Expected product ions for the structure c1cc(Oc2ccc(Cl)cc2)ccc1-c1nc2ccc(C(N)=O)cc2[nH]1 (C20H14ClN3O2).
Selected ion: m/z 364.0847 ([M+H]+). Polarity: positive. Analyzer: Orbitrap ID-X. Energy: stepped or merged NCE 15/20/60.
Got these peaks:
65.039 / 33, 92.049 / 131, 193.076 / 93, 194.084 / 554, 221.071 / 480, 225.090 / 34, 236.082 / 50, 237.090 / 394, 319.064 / 57, 321.079 / 143, 364.085 / 1000
